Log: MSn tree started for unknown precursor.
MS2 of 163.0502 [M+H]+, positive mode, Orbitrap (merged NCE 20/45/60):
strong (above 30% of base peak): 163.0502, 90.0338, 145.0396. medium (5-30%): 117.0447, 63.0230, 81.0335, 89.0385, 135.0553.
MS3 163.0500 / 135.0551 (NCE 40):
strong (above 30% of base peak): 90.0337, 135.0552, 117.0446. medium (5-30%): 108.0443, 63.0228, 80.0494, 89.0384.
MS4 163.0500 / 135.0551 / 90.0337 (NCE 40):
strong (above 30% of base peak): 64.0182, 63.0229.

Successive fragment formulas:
C8H7N2O2+, minus CO gives C7H7N2O+, minus CH3NO gives C6H4N+
Elemental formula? C8H6N2O2
Can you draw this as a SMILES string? O=C(O)c1n[nH]c2ccccc12
State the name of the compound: Indazole-3-carboxylic acid
